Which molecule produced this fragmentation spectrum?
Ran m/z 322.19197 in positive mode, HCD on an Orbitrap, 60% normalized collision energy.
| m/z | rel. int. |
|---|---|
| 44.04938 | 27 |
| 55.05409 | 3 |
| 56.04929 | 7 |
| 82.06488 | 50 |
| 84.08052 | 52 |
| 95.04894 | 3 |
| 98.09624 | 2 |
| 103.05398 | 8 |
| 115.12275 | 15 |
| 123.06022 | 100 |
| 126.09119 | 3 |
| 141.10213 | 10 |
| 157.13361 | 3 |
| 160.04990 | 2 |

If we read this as [M+H]+, the neutral should be 322.19197 - 1.0073 = 321.1847 Da.
Neutral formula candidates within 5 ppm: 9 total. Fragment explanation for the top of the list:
C17H24FN3O2 -1.7 ppm, 100%
C20H23N3O +1.8 ppm, 65%
C10H21F2N9O +3.1 ppm, 96%
C12H27N5O3S +3.8 ppm, 62%
C10H24FN9S -3.9 ppm, 89%
The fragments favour C17H24FN3O2 (-1.7 ppm; RDBE 7).
The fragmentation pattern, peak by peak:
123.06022 C8H8F+, loss of C9H17N3O2
115.12275 C6H15N2+, loss of C11H10FNO2
84.08052 C5H10N+, loss of C12H15FN2O2
82.06488 C5H8N+, loss of C12H17FN2O2
44.04938 C2H6N+, loss of C15H19FN2O2
Observed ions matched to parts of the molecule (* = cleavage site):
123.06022 *Cc1ccc(F)c(C)c1
115.12275 *N(C)CC1CCN(*)C1
84.08052 *CC1CCN(*)C1
82.06488 *CC1CCN(*)C1
Compound: N1(C(C)=O)CCC(CN(C)C(=O)NCc2ccc(F)c(C)c2)C1; Formula: C17H24FN3O2
